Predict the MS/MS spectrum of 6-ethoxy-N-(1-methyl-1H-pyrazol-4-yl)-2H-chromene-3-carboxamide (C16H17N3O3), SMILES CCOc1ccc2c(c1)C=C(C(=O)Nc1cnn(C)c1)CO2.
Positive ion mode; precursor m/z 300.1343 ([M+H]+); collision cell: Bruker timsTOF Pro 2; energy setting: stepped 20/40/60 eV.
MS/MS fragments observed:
high (30-100%): 147.0444	175.0761	203.0707	300.1347. mid (5-30%): 91.0548	110.0720	119.0500	124.0511	131.0495	162.0665	175.0398	246.1238. low (0-5%): 96.0561	103.0546	149.0600	177.0914.
